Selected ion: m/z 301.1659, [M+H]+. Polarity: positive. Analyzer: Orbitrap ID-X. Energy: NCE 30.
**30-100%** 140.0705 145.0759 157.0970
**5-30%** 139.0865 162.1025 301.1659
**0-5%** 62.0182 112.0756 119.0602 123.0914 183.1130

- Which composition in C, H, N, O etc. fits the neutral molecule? C16H20N4O2
- Formula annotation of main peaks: 157.0970 C7H13N2O2+; 145.0759 C9H9N2+; 140.0705 C7H10NO2+
- Inferred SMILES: CC(NC(=O)C1CCN(C)C(=O)C1)c1nc2ccccc2[nH]1
